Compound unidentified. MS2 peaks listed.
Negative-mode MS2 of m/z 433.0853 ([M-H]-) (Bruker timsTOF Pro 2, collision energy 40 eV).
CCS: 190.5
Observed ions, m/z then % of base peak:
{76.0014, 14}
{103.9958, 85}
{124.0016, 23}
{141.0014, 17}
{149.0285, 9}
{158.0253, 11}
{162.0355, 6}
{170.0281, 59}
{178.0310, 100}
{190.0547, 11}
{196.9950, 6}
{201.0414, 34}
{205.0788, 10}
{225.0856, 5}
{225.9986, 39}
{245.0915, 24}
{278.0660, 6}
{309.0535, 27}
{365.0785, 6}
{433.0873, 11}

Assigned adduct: [M-H]-. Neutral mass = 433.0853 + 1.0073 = 434.0926 Da.
Of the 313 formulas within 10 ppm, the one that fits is C18H18F4N2O4S (+0.5 ppm, RDBE 9).
Fragment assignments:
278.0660 C14H13FNO2S-, loss of C4H4F3NO2
196.9950 C8H4FNO2S-, loss of C10H13F3NO2
170.0281 C7H8NO2S-, loss of C11H9F4NO2
141.0014 C6H5O2S-, loss of C12H12F4N2O2
124.0016 C3HF3NO-, loss of C15H16FNO3S
103.9958 C3F2NO-, loss of C15H17F2NO3S
76.0014 C2F2N-, loss of C16H17F2NO4S
Bond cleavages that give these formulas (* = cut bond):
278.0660 *c1ccc(S(=O)(=O)N(C)Cc2ccc(*)c(F)c2)cc1
170.0281 *c1ccc(S(=O)(=O)N(*)C)cc1
141.0014 *c1ccc(S(*)(=O)=O)cc1
124.0016 *C(=O)NCC(F)(F)F
Annotation: COc1ccc(CN(C)S(=O)(=O)c2ccc(C(=O)NCC(F)(F)F)cc2)cc1F, C18H18F4N2O4S
